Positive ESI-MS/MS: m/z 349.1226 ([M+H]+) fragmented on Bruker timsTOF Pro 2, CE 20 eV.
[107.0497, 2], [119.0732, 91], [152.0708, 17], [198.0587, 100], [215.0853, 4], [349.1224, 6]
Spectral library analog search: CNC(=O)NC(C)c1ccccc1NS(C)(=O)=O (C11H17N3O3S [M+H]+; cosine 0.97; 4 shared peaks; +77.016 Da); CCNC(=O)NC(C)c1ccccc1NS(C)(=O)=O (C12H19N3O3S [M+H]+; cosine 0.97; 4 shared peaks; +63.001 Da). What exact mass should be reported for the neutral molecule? 348.1144. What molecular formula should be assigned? C17H20N2O4S. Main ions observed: 198.0587 C9H12NO2S+, 152.0708 C8H10NO2+, 119.0732 C8H9N+. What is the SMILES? N(C(=O)Cc1ccccc1O)C(C)c1ccccc1NS(C)(=O)=O. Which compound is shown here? 2-(2-hydroxyphenyl)-N-[1-(2-methanesulfonamidophenyl)ethyl]acetamide.
